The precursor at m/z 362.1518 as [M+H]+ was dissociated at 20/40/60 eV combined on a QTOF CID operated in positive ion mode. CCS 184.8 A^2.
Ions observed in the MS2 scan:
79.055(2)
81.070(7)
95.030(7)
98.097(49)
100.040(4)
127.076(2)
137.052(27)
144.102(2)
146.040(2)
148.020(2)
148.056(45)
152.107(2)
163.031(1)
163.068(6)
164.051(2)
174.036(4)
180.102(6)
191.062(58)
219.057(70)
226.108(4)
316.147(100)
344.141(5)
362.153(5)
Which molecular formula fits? C18H20FN3O4
Molecular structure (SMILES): OC(=O)C1(NC(=O)CCc2nc(-c3ccc(F)cc3)no2)CCCCC1
